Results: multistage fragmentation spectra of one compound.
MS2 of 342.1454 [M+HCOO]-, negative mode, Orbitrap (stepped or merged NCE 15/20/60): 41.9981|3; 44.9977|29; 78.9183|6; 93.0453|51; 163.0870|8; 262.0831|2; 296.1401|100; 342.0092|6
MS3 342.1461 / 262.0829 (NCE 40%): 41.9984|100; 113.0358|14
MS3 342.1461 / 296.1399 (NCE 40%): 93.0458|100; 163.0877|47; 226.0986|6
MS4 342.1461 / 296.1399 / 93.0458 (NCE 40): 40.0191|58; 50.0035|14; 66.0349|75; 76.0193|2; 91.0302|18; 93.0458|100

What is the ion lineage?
C18H20N3O4-, minus CH2O2 gives C17H18N3O2-, minus C12H13NO2 gives C5H5N2-
FORMULA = C17H19N3O2
SMILES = CC(C)C(=O)Nc1cc(C(=O)NCc2ccccc2)ccn1
